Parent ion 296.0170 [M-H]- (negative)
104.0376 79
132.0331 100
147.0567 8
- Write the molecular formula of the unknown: C11H11N3O3S2
- Which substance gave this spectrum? 2-({5-[(3-methoxyphenyl)amino]-1,3,4-thiadiazol-2-yl}sulfanyl)acetic acid
- Give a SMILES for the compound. COc1cccc(Nc2nnc(SCC(=O)O)s2)c1
- Instrument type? Bruker timsTOF Pro 2
- CE: 60 eV
- Collision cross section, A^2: 165.5
